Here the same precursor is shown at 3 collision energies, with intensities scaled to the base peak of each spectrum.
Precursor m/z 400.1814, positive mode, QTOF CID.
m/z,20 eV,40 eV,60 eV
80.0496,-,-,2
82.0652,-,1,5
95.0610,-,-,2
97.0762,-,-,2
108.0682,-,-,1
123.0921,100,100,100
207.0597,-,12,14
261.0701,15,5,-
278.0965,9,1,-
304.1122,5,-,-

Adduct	[M+H]+
Fragments	261.0701 C13H13N2O2S+; 207.0597 C10H11N2OS+; 123.0921 C7H11N2+
Formula	C20H25N5O2S
Smiles	Cc1nn(C)cc1C(C)NC(=O)CCn1cnc2sc3c(c2c1=O)CCCC3
